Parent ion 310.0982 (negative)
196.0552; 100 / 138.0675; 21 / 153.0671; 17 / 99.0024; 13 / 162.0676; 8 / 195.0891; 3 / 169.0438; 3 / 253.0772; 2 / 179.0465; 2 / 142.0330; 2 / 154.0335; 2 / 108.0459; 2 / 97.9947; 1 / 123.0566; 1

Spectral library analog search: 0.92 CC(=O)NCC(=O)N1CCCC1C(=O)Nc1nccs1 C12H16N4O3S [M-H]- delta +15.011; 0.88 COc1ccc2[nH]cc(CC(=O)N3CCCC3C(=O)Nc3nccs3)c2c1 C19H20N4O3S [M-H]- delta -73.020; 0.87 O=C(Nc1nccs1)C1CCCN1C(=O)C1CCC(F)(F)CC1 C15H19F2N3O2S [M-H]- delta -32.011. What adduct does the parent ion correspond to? [M-H]-. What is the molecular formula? C12H17N5O3S. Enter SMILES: CNC(=O)NCC(=O)N1CCCC1C(=O)Nc1nccs1. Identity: 1-{2-[(methylcarbamoyl)amino]acetyl}-N-(1,3-thiazol-2-yl)pyrrolidine-2-carboxamide. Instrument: Bruker timsTOF Pro 2. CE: 40 eV. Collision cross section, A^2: 168.6.
